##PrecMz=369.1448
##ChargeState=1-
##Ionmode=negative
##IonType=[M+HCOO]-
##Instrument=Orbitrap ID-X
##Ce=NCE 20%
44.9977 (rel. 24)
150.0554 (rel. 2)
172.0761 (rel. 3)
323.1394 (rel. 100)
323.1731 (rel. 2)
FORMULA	C19H20N2O3
SMILES	COc1cccc(C(=O)NC2CCC(=O)NC2c2ccccc2)c1
